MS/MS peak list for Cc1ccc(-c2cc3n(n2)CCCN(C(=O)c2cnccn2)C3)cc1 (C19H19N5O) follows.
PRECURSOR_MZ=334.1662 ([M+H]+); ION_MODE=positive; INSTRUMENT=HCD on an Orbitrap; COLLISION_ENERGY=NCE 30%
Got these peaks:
Large [above 30% of base peak] at m/z 162.0662 / 173.1075 / 199.1230 / 334.1655.
Medium [5-30%] at m/z 125.0346 / 164.0817 / 176.0819 / 185.1073 / 202.0864 / 211.1229.
Small [below 5%] at m/z 105.0698 / 171.0919.
